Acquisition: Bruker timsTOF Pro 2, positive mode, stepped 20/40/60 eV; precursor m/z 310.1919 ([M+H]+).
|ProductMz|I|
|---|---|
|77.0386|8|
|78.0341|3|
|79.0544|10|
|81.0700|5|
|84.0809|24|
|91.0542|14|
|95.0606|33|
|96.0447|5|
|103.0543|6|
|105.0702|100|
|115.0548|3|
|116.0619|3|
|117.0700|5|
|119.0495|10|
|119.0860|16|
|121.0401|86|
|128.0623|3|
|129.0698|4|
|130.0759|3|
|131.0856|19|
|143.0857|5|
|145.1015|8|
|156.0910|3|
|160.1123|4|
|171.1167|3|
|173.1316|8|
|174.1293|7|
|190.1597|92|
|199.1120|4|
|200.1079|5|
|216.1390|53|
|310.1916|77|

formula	C19H23N3O
smiles	Cc1ccc(C2C(C)CCCN2C(=O)Nc2ccncc2)cc1
name	3-methyl-2-(4-methylphenyl)-N-(pyridin-4-yl)piperidine-1-carboxamide
